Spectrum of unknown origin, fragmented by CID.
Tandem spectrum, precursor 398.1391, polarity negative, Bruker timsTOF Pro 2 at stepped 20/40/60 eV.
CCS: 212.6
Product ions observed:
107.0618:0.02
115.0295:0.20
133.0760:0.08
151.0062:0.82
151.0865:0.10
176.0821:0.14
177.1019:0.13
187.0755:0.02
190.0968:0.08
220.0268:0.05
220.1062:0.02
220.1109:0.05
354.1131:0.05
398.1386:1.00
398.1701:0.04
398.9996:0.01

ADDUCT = [M-H]-
FORMULA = C20H22ClN5O2
SMILES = CC1Cc2c(C(=O)N3CCN(c4ccc(C#N)cc4Cl)CC3)n[nH]c2C(C)O1
